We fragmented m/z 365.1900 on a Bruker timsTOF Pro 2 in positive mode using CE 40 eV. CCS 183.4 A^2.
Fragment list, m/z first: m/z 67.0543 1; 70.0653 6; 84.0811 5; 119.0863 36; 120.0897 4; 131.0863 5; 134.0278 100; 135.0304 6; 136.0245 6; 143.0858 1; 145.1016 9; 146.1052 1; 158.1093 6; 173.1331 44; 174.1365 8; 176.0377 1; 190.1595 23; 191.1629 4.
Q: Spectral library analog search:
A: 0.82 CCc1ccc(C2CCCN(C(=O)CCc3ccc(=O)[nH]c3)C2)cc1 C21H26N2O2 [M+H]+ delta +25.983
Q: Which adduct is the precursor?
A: [M+H]+
Q: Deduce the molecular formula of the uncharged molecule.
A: C19H28N2O3S
Q: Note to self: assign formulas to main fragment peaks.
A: 173.1331 C13H17+; 134.0278 C4H8NO2S+; 119.0863 C9H11+
Q: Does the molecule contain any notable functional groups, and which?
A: amide, sulfonamide, benzene ring, piperidine
Q: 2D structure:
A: Cc1cccc(C2CCCCN2C(=O)CCN2CCCS2(=O)=O)c1C
